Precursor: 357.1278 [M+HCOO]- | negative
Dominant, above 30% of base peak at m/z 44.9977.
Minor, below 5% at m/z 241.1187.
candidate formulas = C18H20N2OS (-0.1 ppm), C12H19F3N2O4 (-0.3 ppm), C17H22ClFO2 (+1.2 ppm), C15H21FN2O2S (-3.8 ppm), C9H20N4O8 (+4.8 ppm); 18 CHNOPSFCl formulas within 5 ppm
formula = C12H19F3N2O4
smiles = O=C(NCC1COCCO1)N1CCC(O)(C(F)(F)F)CC1
name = N-[(1,4-dioxan-2-yl)methyl]-4-hydroxy-4-(trifluoromethyl)piperidine-1-carboxamide
instrument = Orbitrap ID-X
collision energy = 20% (normalized)
